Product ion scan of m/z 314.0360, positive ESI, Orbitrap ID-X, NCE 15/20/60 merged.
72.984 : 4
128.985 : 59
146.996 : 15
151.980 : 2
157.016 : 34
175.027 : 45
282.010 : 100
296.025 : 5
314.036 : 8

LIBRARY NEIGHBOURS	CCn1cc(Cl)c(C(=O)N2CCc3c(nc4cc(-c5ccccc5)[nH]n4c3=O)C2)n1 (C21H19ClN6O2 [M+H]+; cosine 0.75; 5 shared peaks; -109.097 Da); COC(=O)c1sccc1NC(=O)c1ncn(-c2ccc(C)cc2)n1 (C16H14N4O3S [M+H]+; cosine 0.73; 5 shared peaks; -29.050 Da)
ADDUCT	[M+H]+
FORMULA	C12H12ClN3O3S
FRAGMENTS	296.025 C12H11ClN3O2S+; 282.010 C11H9ClN3O2S+; 157.016 C6H6ClN2O+; 128.985 C4H2ClN2O+
NEUTRAL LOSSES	H2O (water) to 296.025; CH4O (methanol) to 282.010
SMILES	CCn1cc(Cl)c(C(=O)Nc2ccsc2C(=O)OC)n1
